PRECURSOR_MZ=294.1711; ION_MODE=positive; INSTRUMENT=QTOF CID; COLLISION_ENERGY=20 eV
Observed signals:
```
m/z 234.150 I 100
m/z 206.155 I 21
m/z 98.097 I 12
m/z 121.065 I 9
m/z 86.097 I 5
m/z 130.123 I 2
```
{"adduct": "[M+H]+", "precursor_ion": "C16H24NO4+", "formula": "C16H23NO4", "smiles": "C(=O)(OC)C(CC)(CC)NC(=O)COc1ccccc1C"}
